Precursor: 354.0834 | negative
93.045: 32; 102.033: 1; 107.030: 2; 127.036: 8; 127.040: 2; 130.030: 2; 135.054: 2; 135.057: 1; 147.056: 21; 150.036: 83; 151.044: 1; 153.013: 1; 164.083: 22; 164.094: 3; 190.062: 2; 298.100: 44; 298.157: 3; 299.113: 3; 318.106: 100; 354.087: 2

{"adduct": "[M+Cl]-", "candidate_formulas": "C16H15F2N3O2 (+2.4 ppm), C16H18FN3OS (-4.6 ppm), C11H24ClFNO4P (+7.7 ppm), C15H17N3O5 (-8.8 ppm); 49 CHNOPSFCl formulas within 10 ppm", "formula": "C16H15F2N3O2", "precursor_ion": "C16H15ClF2N3O2-", "fragments": "318.106 C16H14F2N3O2-, 298.100 C16H13FN3O2-, 164.083 C8H10N3O-, 150.036 C8H5FNO-, 147.056 C8H7N2O-, 127.036 C7H5F2-, 93.045 C5H5N2-", "neutral_losses": "ClH (hydrogen chloride) to 318.106", "smiles": "O=C(Cc1c(F)cccc1F)NCCC(=O)Nc1ccncc1", "instrument": "Bruker timsTOF Pro 2", "collision_energy": "20/40/60 eV combined", "ccs": "250.0"}
